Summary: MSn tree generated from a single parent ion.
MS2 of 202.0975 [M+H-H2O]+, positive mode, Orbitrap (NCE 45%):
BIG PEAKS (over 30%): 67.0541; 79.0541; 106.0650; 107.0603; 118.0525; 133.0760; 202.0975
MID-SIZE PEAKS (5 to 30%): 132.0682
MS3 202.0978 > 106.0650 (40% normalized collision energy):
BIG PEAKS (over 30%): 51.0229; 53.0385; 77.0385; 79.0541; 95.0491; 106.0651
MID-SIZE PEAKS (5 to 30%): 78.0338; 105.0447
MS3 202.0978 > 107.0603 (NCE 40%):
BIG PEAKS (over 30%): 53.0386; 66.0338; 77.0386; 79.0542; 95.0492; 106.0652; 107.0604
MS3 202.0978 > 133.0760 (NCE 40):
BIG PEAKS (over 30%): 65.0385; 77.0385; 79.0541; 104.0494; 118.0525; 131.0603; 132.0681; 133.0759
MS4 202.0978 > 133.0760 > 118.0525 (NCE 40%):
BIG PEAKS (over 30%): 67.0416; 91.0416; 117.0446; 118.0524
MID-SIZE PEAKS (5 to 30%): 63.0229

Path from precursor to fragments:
C11H12N3O+ -(C4H4N2O)-> C7H8N+
- what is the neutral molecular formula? C11H13N3O2
- Structure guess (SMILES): Cc1cc(C(=O)O)c(C)n1-c1cnn(C)c1
